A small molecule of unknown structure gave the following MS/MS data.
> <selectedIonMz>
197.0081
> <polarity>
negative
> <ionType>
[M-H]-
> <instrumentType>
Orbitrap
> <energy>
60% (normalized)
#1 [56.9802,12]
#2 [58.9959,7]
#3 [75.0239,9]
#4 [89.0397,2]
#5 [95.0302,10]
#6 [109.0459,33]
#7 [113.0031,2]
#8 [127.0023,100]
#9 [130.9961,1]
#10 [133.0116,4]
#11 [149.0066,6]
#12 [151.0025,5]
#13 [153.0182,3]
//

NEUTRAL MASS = 198.0151
PRECURSOR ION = C9H6FO2S-
FRAGMENTS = 151.0025 C8H4FS-, 149.0066 C8H5OS-, 127.0023 C6H4FS-, 109.0459 C7H6F-, 95.0302 C6H4F-, 75.0239 C6H3-, 58.9959 C2H3S-, 56.9802 C2HS-
FORMULA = C9H7FO2S
SMILES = O=C(O)C1Cc2c(F)cccc2S1
